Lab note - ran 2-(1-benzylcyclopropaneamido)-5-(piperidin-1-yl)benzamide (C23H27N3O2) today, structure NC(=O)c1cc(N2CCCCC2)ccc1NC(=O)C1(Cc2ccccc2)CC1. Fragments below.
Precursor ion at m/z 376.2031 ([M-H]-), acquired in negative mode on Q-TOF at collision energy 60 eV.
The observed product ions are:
+++ above 30% of base peak: 132.068	157.065	175.123	200.119	289.123	314.130
++ 5-30%: 106.054	117.045	131.048	156.056	170.072	198.066	243.093	261.091	286.099	298.101	316.146	330.162	342.160	358.193
CCS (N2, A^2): 204.3
